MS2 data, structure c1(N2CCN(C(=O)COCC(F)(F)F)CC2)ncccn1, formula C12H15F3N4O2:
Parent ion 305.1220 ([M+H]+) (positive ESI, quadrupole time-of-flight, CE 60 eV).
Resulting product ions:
68.050 , 7 (C4H6N+); 78.034 , 12; 79.029 , 45 (C4H3N2+); 80.050 , 35 (C5H6N+); 81.045 , 10 (C4H5N2+); 83.010 , 31 (C2H2F3+); 95.060 , 35 (C5H7N2+); 96.056 , 34 (C4H6N3+); 106.040 , 5 (C5H4N3+); 107.061 , 3; 108.056 , 24 (C5H6N3+); 113.021 , 59 (C3H4F3O+); 119.060 , 4 (C7H7N2+); 120.056 , 12 (C6H6N3+); 122.072 , 100 (C6H8N3+); 123.070 , 3; 133.063 , 12; 134.071 , 10 (C7H8N3+); 146.073 , 4; 148.087 , 22 (C8H10N3+)
Ion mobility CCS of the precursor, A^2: 159.3
